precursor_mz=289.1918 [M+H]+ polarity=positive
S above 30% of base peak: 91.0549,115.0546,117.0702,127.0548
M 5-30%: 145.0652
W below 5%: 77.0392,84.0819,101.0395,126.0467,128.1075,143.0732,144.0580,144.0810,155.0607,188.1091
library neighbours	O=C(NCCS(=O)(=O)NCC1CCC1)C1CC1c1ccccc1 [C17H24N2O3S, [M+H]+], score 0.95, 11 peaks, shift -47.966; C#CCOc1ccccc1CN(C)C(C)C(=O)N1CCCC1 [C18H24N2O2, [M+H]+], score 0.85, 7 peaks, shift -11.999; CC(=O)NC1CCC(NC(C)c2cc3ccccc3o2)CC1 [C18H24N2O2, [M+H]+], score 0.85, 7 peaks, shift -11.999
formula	C17H24N2O2
fragments	145.0652 C10H9O+, 143.0732 C10H9N+, 127.0548 C10H7+, 117.0702 C9H9+, 115.0546 C9H7+, 91.0549 C7H7+, 77.0392 C6H5+
smiles	O=C(NCCN1CCC(O)CC1)C1CC1c1ccccc1
instrument	Bruker timsTOF Pro 2
collision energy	60 eV
ccs	177.3
